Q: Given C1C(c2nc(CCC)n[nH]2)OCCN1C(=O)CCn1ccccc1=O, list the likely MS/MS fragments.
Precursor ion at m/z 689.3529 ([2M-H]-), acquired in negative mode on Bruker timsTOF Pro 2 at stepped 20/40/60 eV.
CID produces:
• 94.0287  17.1 [C5H4NO-]
• 177.1164  3.7 [C9H13N4-]
• 195.1283  2.2
• 249.1359  100.0 [C12H17N4O2-]
• 250.1326  5.3
• 344.1733  59.0 [C17H22N5O3-]
